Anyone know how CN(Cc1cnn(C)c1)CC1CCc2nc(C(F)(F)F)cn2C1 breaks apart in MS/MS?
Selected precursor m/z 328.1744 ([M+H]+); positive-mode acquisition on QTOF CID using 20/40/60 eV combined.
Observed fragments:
95.0606 100 C5H7N2+
138.1032 11 C7H12N3+
288.1628 2 C15H19FN5+
308.1694 57 C15H20F2N5+
328.1748 35 C15H21F3N5+
Ion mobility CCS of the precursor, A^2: 166.8
